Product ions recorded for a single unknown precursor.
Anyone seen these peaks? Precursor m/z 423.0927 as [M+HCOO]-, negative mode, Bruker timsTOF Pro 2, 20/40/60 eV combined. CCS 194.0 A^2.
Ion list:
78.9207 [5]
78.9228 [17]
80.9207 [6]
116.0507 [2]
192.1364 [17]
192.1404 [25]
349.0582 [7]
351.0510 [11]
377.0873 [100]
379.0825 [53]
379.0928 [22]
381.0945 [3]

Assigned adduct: [M+HCOO]-. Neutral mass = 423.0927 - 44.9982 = 378.0945 Da.
Allowing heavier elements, C18H23BrN2O2 fits at +0.5 ppm (RDBE 8).
Diagnostic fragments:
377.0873 C18H22BrN2O2-, loss of formic acid from the adduct (CH2O2)
349.0582 C16H18BrN2O2-, loss of C3H6O2
192.1404 C12H18NO-, loss of C7H6BrNO3
78.9207 Br-, loss of C19H24N2O4; bromide
Final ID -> O=C(NC12CCC(CC1)CC2)C1CCOC1c1cncc(Br)c1 | C18H23BrN2O2
